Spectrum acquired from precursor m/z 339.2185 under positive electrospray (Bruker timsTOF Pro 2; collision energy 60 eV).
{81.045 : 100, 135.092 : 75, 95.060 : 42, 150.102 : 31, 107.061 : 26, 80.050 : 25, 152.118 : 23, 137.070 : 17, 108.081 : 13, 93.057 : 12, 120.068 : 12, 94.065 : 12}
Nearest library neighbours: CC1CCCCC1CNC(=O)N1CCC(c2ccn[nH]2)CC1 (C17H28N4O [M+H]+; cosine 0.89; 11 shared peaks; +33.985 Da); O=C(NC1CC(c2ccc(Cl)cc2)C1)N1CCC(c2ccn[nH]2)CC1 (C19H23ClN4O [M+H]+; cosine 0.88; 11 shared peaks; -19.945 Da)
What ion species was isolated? [M+H]+
Proposed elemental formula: C20H26N4O
Which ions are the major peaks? 150.102 C8H12N3+, 135.092 C8H11N2+, 107.061 C6H7N2+, 95.060 C5H7N2+, 81.045 C4H5N2+
Structure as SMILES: CC1(CNC(=O)N2CCC(c3ccn[nH]3)CC2)Cc2ccccc2C1
